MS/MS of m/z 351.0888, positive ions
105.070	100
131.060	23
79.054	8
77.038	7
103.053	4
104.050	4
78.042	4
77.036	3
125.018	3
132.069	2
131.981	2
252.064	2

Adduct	[M+Na]+
Formula	C16H16N4O2S
Fragments	105.070 C8H9+; 103.053 C8H7+; 79.054 C6H7+; 77.038 C6H5+
Smiles	Cc1ccc(CS(=O)(=O)Cc2nnnn2-c2ccccc2)cc1
Instrument	Bruker timsTOF Pro 2
Collision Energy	40 eV
Ccs	181.6
